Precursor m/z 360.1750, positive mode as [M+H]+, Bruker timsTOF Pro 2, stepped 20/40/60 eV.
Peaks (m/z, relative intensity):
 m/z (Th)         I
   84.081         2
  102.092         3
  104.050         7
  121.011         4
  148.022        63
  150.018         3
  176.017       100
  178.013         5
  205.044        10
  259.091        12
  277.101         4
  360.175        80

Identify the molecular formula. C19H25N3O2S. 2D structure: Cc1ccc2snc(C(=O)N3CCC(N4CCCOCC4)CC3)c2c1.
